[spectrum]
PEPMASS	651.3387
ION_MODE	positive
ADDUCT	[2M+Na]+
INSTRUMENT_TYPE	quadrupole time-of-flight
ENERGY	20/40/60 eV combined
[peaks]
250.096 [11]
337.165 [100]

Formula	C17H22N4O2
Fragments	337.165 C17H22N4NaO2+, 250.096 C13H13N3NaO+
Smiles	Cn1ccnc1CC(NC(=O)N1CCOCC1)c1ccccc1
